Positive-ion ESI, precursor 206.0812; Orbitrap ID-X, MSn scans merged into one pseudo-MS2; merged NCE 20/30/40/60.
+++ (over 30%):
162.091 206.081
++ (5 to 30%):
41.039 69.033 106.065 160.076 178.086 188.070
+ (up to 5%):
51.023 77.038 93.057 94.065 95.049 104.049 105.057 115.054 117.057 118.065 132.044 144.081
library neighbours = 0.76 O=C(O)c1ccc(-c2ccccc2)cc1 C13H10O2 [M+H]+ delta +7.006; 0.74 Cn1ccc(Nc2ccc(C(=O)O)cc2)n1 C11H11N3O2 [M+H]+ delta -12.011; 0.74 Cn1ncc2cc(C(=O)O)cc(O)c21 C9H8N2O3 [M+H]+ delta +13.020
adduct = [M+H]+
neutral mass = 205.0739
candidate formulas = C11H11NO3 (+0.1 ppm), C9H13F2NS (+1.2 ppm), C6H12ClN5O (+4.3 ppm)
formula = C11H11NO3
fragments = 188.070 C11H10NO2+, 162.091 C10H12NO+, 160.076 C10H10NO+, 106.065 C7H8N+, 69.033 C4H5O+
smiles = c1cc(N2CCCC2=O)ccc1C(=O)O
